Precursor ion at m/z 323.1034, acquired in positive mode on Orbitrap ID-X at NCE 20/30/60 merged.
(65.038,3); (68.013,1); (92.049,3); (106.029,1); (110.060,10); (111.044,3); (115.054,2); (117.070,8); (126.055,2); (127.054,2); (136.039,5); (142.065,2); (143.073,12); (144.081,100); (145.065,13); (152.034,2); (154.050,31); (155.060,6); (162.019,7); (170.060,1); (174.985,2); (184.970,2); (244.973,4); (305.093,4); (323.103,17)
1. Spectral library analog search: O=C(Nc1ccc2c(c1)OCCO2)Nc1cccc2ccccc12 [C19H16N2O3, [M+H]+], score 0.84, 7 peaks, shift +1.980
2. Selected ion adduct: [M+H]+
3. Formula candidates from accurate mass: C18H20ClFS (+0.9 ppm), C15H15FN2O5 (-1.2 ppm), C19H10N6 (-1.8 ppm), C18H14N2O4 (+2.4 ppm), C8H21ClFN4O4P (-3.6 ppm); 31 CHNOPSFCl formulas within 5 ppm
4. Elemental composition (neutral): C18H14N2O4
5. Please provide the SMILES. O=C(O)c1cc(O)cc(NC(=O)Nc2ccc3ccccc3c2)c1
6. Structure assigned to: FzM1.8
